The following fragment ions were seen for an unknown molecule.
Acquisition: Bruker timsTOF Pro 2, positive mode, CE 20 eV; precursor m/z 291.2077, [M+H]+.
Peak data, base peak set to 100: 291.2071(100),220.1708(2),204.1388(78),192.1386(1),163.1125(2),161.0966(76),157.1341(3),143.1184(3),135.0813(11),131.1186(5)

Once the [M+H]+ adduct is accounted for, M = 291.2077 - 1.0073 = 290.2004 Da.
Of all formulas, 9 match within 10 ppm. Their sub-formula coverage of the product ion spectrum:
C14H27FN2O3 -0.5 ppm, 7%
C17H26N2O2 +3.4 ppm, 100%
C12H27ClN6 +6.4 ppm, 93%
C10H23FN8O +8.7 ppm, 94%
With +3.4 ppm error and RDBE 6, C17H26N2O2 fits the fragments better than the alternatives.
The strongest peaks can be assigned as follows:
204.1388 C13H18NO+, loss of C4H9NO
161.0966 C11H13O+, loss of C6H14N2O
157.1341 C8H17N2O+, loss of C9H10O
135.0813 C9H11O+, loss of C8H16N2O
131.1186 C6H15N2O+, loss of C11H12O
This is 2-(7-methoxy-2,3,4,5-tetrahydro-1H-2-benzazepin-2-yl)-N-(propan-2-yl)propanamide (C17H26N2O2): COc1ccc2c(c1)CCCN(C(C)C(=O)NC(C)C)C2
